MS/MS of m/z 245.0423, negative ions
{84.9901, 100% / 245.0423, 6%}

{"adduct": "[M-H]-", "formula": "C11H9F3O3", "fragments": "84.9901 CF3O-", "smiles": "O=C(O)C1CC1c1ccc(OC(F)(F)F)cc1", "instrument": "Orbitrap ID-X", "collision_energy": "NCE 30%"}
